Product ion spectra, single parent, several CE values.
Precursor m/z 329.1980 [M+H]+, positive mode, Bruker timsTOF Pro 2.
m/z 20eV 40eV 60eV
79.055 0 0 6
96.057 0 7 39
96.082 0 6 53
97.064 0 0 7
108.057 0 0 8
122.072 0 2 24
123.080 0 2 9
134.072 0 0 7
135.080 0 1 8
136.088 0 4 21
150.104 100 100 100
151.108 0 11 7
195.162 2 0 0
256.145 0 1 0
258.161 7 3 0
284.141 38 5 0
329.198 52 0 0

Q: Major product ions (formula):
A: 284.141 C16H18N3O2+, 150.104 C8H12N3+, 136.088 C7H10N3+, 122.072 C6H8N3+, 96.057 C4H6N3+
Q: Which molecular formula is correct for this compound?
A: C18H24N4O2
Q: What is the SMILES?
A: CCNC(=O)c1cccc(C)c1OCc1nnc2n1CCCCC2
